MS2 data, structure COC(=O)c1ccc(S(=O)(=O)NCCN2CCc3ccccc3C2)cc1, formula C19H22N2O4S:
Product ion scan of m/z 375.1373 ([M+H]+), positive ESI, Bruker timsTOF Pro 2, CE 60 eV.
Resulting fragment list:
5-30%: 117.070 [C9H9+] / 91.054 [C7H7+] / 120.021 [C7H4O2+] / 115.055 [C9H7+] / 163.051 | 30-100%: 135.045 [C8H7O2+] / 103.018 [C7H3O+] / 146.097 [C10H12N+]
